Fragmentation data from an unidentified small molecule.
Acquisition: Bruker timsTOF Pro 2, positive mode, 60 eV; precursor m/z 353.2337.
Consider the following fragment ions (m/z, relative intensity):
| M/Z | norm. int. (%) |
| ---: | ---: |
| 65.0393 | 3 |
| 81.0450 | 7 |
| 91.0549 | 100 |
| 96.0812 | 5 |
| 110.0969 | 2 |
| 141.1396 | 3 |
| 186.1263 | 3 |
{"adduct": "[M+H]+", "neutral_mass": "352.2263", "precursor_ion": "C21H29N4O+", "fragments": "96.0812 C6H10N+, 91.0549 C7H7+, 81.0450 C4H5N2+, 65.0393 C5H5+", "diagnostic_ions": "91.0549 = benzyl/tropylium", "formula": "C21H28N4O", "rdbe": "10", "groups": "amide; tertiary amine; benzene ring; pyrrolidine; pyrazole", "smiles": "CC12CN(Cc3ccccc3)CC1(C)CN(C(=O)CCc1cn[nH]c1)C2"}
